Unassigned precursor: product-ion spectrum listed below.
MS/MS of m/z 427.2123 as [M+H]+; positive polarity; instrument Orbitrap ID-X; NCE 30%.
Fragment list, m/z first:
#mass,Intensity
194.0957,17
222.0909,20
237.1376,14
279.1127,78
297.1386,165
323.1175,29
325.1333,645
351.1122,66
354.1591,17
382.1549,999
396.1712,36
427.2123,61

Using [M+H]+, the arithmetic 427.2123 - 1.0073 gives 426.2050 Da for M.
Formula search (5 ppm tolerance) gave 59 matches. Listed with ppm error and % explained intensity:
C18H36ClN2O5P 0.0 ppm, 94%
C18H30N6O4S +0.2 ppm, 96%
C16H24F2N10O2 -0.4 ppm, 97%
C19H36Cl2N2O4 -0.4 ppm, 91%
C26H26N4O2 -1.3 ppm, 96%
Parsimony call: C26H26N4O2 (-1.3 ppm, RDBE 16) beats C16H24F2N10O2, which covers the fragments equally but needs more heteroatom kinds.
Taking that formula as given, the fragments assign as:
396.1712 C25H22N3O2+, loss of methylamine (CH5N)
382.1549 C24H20N3O2+, loss of dimethylamine or ethylamine (C2H7N)
351.1122 C23H15N2O2+, loss of C3H12N2
325.1333 C22H17N2O+, loss of C4H10N2O
297.1386 C21H17N2+, loss of C5H10N2O2
This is MEK inhibitor (C26H26N4O2): CNC(=O)c1ccc2c(C(=Nc3cccc(CN(C)C)c3)c3ccccc3)c(O)[nH]c2c1
Which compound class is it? Indoles and derivatives / Indolecarboxylic acids and derivatives
